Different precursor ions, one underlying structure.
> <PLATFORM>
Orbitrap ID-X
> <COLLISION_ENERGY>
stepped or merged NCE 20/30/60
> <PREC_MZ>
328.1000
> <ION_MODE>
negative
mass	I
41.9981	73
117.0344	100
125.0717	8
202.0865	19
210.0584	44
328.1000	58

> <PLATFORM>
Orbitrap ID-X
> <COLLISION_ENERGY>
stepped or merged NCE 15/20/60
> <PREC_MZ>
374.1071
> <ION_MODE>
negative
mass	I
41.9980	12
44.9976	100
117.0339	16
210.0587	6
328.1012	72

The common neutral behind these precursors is 329.1073 from 328.1000 as [M-H]-, 329.1089 from 374.1071 as [M+HCOO]-.
Question: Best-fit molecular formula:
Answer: C18H19NO3S
Question: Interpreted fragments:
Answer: from the [M-H]- precursor, 210.0584 C10H12NO2S-, 202.0865 C12H12NO2-, 117.0344 C8H5O-, 41.9981 CNO-
Question: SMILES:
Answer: O=C(NCCC(CCO)c1cccs1)c1cc2ccccc2o1
